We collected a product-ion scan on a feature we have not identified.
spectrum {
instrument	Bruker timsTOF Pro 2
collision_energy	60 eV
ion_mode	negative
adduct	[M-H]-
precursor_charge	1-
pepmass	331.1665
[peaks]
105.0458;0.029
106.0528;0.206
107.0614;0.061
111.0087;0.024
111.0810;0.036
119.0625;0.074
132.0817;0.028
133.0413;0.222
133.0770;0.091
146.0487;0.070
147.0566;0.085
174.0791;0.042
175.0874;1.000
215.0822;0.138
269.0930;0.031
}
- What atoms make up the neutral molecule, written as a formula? C18H24N2O4
- Structure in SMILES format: CCC(CC)(CC(=O)Nc1ccc(N2CCCC2=O)cc1)C(=O)O
- Exam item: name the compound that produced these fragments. 2,2-diethyl-3-{[4-(2-oxopyrrolidin-1-yl)phenyl]carbamoyl}propanoic acid
